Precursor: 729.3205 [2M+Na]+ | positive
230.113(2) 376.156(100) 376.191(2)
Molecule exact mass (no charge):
353.1661
Best-fit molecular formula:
C18H27NO4S
Determine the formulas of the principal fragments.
376.156 C18H27NNaO4S+
Annotated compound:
3-[(3,4-diethoxyphenyl)methyl]-9lambda6-thia-3-azabicyclo[4.2.1]nonane-9,9-dione
SMILES:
CCOc1ccc(CN2CCC3CCC(C2)S3(=O)=O)cc1OCC
Which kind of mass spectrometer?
Bruker timsTOF Pro 2
Energy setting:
20/40/60 eV combined
CCS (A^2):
250.1
